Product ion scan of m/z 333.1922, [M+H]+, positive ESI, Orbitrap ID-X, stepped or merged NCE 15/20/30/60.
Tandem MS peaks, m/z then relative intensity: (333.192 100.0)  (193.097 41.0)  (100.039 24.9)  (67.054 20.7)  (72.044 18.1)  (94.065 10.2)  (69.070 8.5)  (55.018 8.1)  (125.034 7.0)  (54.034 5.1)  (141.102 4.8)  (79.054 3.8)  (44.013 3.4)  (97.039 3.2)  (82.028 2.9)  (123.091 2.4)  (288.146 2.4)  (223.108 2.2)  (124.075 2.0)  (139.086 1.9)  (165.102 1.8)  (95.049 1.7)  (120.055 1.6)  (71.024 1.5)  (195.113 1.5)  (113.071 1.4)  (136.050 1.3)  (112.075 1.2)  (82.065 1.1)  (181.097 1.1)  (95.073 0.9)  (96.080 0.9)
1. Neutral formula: C17H24N4O3
2. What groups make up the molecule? amide, lactam, pyrrolidine
3. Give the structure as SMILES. O=C1CC2(CCN(C(=O)CCc3nnc(C4CCCC4)o3)C2)CN1
